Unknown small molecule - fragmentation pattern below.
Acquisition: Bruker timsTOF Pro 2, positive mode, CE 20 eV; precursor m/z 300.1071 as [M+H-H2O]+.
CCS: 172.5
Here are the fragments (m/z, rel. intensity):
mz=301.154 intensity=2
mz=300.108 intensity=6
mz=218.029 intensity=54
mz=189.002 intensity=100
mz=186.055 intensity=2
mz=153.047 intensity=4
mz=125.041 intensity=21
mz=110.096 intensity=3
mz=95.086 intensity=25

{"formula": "C14H20FNO4S", "smiles": "C1CCCC(O)C1CNS(=O)(=O)c1ccc(F)c(OC)c1"}
